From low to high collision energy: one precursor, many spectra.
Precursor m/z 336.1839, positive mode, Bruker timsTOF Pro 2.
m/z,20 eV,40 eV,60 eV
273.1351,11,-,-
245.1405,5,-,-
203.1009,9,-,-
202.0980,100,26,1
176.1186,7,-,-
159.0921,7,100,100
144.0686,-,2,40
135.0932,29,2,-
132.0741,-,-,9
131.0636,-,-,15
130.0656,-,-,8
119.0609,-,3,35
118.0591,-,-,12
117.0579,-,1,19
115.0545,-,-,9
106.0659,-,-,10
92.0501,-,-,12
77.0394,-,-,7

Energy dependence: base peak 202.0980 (C11H12N3O+) at low CE -> 159.0921 (C10H11N2+) at high CE.
Adduct: [M+H]+
Fragments: 273.1351 C14H17N4O2+, 202.0980 C11H12N3O+, 159.0921 C10H11N2+, 135.0932 C5H12FN2O+, 106.0659 C4H9FNO+, 92.0501 C3H7FNO+
Formula: C16H22FN5O2
Name: N-(2-fluoroethyl)-2-({[2-(1-methyl-1H-indazol-3-yl)ethyl]carbamoyl}amino)propanamide
Smiles: CC(NC(=O)NCCc1nn(C)c2ccccc12)C(=O)NCCF
